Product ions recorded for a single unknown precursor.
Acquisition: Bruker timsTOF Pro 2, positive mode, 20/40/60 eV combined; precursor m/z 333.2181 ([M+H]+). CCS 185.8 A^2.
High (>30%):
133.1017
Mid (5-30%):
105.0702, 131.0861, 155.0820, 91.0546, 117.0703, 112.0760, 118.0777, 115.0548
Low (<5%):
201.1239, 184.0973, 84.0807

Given [M+H]+, one obtains M = 333.2181 - 1.0073 = 332.2108 Da.
Q: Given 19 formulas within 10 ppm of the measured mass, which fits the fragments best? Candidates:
C19H28N2O3 +2.5 ppm, 97%
C17H25FN6 -5.0 ppm, 87%
C24H28O -9.6 ppm, 83%
C17H25FN6 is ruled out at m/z 155.0820, a fragment that C19H28N2O3 explains as C7H11N2O2+.
C19H28N2O3 explains the most fragment signal, so it is taken as the formula (+2.5 ppm, 7 rings plus double bonds).
Observed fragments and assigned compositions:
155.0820 C7H11N2O2+, loss of C12H18O
133.1017 C10H13+, loss of C9H16N2O3
131.0861 C10H11+, loss of C9H18N2O3
118.0777 C9H10+, loss of C10H19N2O3
117.0703 C9H9+, loss of C10H20N2O3
115.0548 C9H7+, loss of C10H22N2O3
112.0760 C6H10NO+, loss of C13H19NO2
105.0702 C8H9+, loss of C11H20N2O3
91.0546 C7H7+, loss of C12H22N2O3; benzyl/tropylium
Structure: CCOC(=O)N1CCC(C(=O)NC(C)c2cc(C)ccc2C)CC1 (C19H28N2O3).
